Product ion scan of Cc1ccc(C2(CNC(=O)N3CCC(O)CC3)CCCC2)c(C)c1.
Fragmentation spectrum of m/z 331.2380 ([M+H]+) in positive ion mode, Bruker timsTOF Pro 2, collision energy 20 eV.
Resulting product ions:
Mz:84.0816 | relInt:10 | id:C5H10N+; Mz:98.0971 | relInt:3 | id:C6H12N+; Mz:102.0920 | relInt:40 | id:C5H12NO+; Mz:119.0860 | relInt:13 | id:C9H11+; Mz:127.0872 | relInt:4 | id:C6H11N2O+; Mz:128.0711 | relInt:30 | id:C6H10NO2+
Mz:145.0976 | relInt:32 | id:C6H13N2O2+; Mz:187.1484 | relInt:3 | id:C14H19+; Mz:225.1601 | relInt:21 | id:C12H21N2O2+; Mz:331.2388 | relInt:100 | id:C20H31N2O2+
CCS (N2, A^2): 182.8
